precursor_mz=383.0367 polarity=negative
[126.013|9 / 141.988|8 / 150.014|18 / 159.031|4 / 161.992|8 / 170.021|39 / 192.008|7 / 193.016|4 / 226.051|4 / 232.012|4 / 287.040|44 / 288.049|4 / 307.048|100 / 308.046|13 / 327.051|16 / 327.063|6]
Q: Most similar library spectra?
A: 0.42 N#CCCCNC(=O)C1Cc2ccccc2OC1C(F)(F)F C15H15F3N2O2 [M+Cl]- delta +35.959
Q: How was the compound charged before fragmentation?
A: [M+Cl]-
Q: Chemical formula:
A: C13H12F4N4OS
Q: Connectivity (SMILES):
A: CC(Sc1nncn1CC(F)(F)F)C(=O)Nc1cccc(F)c1
Q: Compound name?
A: N-(3-fluorophenyl)-2-{[4-(2,2,2-trifluoroethyl)-4H-1,2,4-triazol-3-yl]sulfanyl}propanamide
Q: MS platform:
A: Bruker timsTOF Pro 2
Q: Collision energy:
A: stepped 20/40/60 eV
Q: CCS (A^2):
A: 176.3
